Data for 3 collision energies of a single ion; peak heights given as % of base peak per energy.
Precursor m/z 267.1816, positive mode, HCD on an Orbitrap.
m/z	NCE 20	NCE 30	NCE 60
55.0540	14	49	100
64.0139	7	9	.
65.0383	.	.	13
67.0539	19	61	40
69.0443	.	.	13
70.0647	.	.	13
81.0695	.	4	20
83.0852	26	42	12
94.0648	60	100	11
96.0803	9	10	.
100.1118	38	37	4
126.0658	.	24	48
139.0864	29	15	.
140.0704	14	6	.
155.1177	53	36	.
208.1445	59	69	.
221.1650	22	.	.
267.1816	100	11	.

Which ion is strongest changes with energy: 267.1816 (C13H23N4O2+) at the low end, 55.0540 (C4H7+) at the high end.
{"adduct": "[M+H]+", "fragments": "140.0704 C7H10NO2+, 100.1118 C6H14N+, 96.0803 C6H10N+, 94.0648 C6H8N+, 83.0852 C6H11+, 81.0695 C6H9+, 70.0647 C4H8N+, 67.0539 C5H7+", "formula": "C13H22N4O2", "smiles": "CC(C)CC(O)CNC(=O)Cn1cc(C2CC2)nn1"}
